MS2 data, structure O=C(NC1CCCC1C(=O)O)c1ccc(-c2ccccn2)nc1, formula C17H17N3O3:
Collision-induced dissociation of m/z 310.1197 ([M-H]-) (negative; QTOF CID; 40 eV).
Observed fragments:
mz,intensity
155.061,100
198.066,41
310.120,7
198.079,6
266.126,3
199.075,2
183.009,2
Collision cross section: 181.2
